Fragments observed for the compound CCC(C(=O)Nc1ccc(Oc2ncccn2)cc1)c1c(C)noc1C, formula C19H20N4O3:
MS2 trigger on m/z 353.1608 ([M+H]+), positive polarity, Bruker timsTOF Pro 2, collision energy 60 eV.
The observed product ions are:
           MZ    norm. int.           ion
      80.0507            18        C5H6N+
      96.0815            59       C6H10N+
     131.0612            22
     138.0923            23      C8H12NO+
     145.0766            37       C9H9N2+
     157.0639            15
     171.0551            18     C10H7N2O+
     186.0665           100     C10H8N3O+
